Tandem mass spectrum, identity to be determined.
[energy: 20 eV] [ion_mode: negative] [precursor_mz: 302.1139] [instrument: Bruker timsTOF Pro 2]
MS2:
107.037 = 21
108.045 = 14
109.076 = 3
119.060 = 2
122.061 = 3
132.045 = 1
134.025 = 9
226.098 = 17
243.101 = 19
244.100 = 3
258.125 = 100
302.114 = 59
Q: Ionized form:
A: [M-H]-
Q: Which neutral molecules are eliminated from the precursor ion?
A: CO2 (carbon dioxide) to 258.125
Q: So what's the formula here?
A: C15H17N3O4
Q: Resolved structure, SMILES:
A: COc1cc(C(=O)O)ccc1NC(=O)CCc1cnn(C)c1
